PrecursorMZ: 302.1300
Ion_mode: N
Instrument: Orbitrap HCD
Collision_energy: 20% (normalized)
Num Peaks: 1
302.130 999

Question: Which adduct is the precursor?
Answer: [M-H]-
Question: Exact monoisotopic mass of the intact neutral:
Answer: 303.1372
Question: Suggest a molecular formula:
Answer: C19H17N3O
